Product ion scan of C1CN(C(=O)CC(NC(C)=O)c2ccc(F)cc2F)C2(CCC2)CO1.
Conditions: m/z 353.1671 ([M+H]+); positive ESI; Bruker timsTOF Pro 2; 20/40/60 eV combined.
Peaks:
115.036:3; 119.030:8; 128.107:37; 139.036:22; 142.047:100; 147.036:2; 167.031:54; 184.058:38
210.073:5; 226.068:39; 353.167:6
CCS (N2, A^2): 181.9
